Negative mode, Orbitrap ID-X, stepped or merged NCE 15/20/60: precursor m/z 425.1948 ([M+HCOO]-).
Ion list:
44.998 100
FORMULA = C20H24N6O2
SMILES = Cn1cc(C(=O)NCC2CCN(c3ccncc3)CC2)c(=O)c2cnn(C)c21
